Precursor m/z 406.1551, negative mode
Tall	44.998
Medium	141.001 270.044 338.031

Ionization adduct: [M+HCOO]-. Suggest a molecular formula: C17H23N5O2S. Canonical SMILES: O=C(CC1CCN(c2nnc(-c3ccon3)s2)CC1)NC1CCCC1. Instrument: Orbitrap ID-X. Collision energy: NCE 15/20/60 merged.
